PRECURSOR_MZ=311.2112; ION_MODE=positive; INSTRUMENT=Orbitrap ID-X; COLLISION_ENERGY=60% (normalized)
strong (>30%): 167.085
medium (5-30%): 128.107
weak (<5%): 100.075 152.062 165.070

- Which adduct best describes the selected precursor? [M+H]+
- What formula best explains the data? C20H26N2O
- Deduce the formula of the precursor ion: C20H27N2O+
- Label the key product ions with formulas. 167.085 C13H11+, 165.070 C13H9+, 152.062 C12H8+, 128.107 C7H14NO+, 100.075 C5H10NO+
- Which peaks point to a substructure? 100.075 = methylene-morpholinium
- Structure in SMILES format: c1ccc(-c2ccc(CNCCCN3CCOCC3)cc2)cc1
